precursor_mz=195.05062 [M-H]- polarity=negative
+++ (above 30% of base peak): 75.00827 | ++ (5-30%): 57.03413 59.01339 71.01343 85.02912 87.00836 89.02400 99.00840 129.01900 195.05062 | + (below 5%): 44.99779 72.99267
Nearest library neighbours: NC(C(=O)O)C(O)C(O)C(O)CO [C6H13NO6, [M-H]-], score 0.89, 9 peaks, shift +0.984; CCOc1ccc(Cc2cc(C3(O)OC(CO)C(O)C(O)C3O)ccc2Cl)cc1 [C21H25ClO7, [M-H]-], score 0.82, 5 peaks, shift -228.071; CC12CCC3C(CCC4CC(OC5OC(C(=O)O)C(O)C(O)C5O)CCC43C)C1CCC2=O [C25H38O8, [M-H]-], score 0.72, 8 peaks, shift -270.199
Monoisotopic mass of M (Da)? 196.0583
What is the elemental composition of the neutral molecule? C6H12O7
Indicative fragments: 59.01339 = acetate or sugar cross-ring ion
Which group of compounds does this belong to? Organic oxygen compounds > Organooxygen compounds > Carbohydrates and carbohydrate conjugates
Can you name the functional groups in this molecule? carboxylic acid, alcohol
What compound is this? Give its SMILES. O=C(O)C(O)C(O)C(O)C(O)CO
Give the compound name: gluconic acid
Taxonomic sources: Escherichia coli, Arabidopsis thaliana, Vicia faba, Penicillium expansum and 4 more
MS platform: Orbitrap ID-X
Energy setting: 30% (normalized)
